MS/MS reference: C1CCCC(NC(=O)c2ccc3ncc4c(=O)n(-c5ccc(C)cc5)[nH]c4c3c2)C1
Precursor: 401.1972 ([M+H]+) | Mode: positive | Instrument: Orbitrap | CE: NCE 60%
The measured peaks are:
      M/Z     Abund assignment
=============================
  79.0537      0.09     C6H7+
 169.0631      0.05  C10H7N3+
 254.1407      0.05
 274.0972      0.11 C17H12N3O+
 276.1124      0.25 C17H14N3O+
 304.0978      0.08
 319.1186      1.00 C18H15N4O2+
 401.1970      0.16 C24H25N4O2+
